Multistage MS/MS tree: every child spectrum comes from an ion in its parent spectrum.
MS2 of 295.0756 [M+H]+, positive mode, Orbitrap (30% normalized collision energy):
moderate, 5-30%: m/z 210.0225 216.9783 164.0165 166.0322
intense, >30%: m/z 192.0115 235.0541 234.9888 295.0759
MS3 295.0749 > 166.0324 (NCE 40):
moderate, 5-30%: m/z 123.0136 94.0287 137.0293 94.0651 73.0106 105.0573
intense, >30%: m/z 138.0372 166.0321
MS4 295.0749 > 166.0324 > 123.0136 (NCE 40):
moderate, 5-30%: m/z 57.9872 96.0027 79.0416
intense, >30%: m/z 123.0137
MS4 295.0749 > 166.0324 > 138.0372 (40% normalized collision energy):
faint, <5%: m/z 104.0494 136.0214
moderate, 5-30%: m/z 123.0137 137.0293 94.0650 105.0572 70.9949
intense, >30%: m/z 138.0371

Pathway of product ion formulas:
C13H15N2O4S+ -(C5H7NO3)-> C8H8NOS+ -(C2H3O)-> C6H5NS+
C13H15N2O4S+ -(C5H7NO3)-> C8H8NOS+ -(CO)-> C7H8NS+
Q: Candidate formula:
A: C13H14N2O4S
Q: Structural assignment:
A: Cc1sc(-c2ccco2)nc1C(=O)N(C)C(C)C(=O)O
